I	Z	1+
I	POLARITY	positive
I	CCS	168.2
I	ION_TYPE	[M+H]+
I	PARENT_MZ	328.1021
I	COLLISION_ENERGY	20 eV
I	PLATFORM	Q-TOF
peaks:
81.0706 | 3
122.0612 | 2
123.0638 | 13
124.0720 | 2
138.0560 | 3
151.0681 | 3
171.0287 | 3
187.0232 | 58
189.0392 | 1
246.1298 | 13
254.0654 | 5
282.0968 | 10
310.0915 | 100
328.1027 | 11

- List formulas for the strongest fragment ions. 310.0915 C15H17FNO3S+; 282.0968 C14H17FNO2S+; 254.0654 C12H13FNO2S+; 187.0232 C8H8FO2S+
- How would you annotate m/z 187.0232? C8H8FO2S+
- Parent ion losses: H2O (water) to 310.0915, CH2O2 (formic acid (or H2O + CO)) to 282.0968, C3H6O2 (C3H6O2 (methyl acetate or propionic acid)) to 254.0654
- What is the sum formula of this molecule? C15H18FNO4S
- Anyone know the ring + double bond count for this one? 7
- Which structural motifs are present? carboxylic acid; sulfonamide; benzene ring; pyrrolidine; aryl fluoride
- SMILES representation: Cc1cc(S(=O)(=O)N2C3CCC2C(C(=O)O)C3)cc(C)c1F
